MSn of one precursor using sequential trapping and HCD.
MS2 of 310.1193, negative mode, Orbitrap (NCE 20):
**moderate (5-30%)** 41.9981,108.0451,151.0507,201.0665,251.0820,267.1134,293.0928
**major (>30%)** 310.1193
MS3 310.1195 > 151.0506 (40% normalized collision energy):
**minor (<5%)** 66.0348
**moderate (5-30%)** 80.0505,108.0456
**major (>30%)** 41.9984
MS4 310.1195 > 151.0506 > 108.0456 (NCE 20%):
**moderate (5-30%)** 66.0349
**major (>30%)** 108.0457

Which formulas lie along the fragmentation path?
C17H16N3O3- -(C10H9NO)-> C7H7N2O2- -(CHNO)-> C6H6NO-
{"adduct": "[M-H]-", "formula": "C17H17N3O3", "smiles": "Cc1cc(C(=O)N2Cc3ccccc3CC2C(N)=O)cc(=O)[nH]1"}
